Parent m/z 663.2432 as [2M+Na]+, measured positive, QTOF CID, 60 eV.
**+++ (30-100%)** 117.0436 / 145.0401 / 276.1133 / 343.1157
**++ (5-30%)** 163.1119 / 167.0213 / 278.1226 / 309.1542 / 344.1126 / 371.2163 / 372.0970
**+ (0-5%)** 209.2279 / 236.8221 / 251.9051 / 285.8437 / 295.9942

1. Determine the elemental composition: C18H16N4O2
2. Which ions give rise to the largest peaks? 276.1133 C17H14N3O+; 145.0401 C8H5N2O+; 117.0436 C7H5N2+
3. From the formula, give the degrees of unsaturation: 13
4. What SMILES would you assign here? NC(=O)C1Cc2ccccc2CN1C(=O)c1ccc2cc[nH]c2n1
5. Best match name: (3S)-2-{1H-pyrrolo[2,3-b]pyridine-6-carbonyl}-1,2,3,4-tetrahydroisoquinoline-3-carboxamide
